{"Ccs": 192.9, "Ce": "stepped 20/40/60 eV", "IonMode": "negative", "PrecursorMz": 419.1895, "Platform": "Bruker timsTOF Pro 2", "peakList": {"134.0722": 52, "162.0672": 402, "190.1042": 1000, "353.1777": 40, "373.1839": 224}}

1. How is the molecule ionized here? [M+HCOO]-
2. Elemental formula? C20H24F2N4O
3. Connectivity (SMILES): Cc1nnc2n1CC(C(=O)NCC1(c3cccc(F)c3F)CCCC1)CC2
